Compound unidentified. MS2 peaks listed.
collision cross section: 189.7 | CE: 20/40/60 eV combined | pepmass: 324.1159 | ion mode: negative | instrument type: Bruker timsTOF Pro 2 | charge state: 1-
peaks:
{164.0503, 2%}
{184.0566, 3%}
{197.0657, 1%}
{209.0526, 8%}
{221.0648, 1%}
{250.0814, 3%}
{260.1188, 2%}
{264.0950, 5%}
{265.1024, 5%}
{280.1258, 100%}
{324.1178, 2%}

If [M-H]- is correct, the neutral compound is 324.1159 + 1.0073 = 325.1232 Da.
Formula: C18H16FN3O2, +1.6 ppm, RDBE 12 (one of 45 candidates at 10 ppm).
Subformula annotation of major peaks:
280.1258 C17H15FN3-, loss of carbon dioxide (CO2)
264.0950 C16H11FN3-, loss of C2H4O2
184.0566 C12H7FN-, loss of C6H8N2O2
The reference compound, CCc1nn(C)cc1C=Cc1cc(C(=O)O)c2ccc(F)cc2n1, has the formula C18H16FN3O2.
